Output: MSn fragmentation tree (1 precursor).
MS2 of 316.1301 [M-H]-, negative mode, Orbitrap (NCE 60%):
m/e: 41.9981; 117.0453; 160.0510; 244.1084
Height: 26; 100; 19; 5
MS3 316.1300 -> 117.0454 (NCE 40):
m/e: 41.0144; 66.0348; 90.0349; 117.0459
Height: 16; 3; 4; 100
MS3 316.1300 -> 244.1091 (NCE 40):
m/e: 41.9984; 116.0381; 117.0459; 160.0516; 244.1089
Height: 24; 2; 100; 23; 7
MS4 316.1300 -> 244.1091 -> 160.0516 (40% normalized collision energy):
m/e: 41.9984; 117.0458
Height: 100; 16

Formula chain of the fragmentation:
C16H18N3O4- -(C9H13NO4)-> C7H5N2-
C16H18N3O4- -(C3H4O2)-> C13H14N3O2- -(C5H8O)-> C8H6N3O-
Question: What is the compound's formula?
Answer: C16H19N3O4
Question: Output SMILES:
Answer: C1CCC(CN(CCC(=O)O)C(=O)c2ccc3[nH]ncc3c2)O1
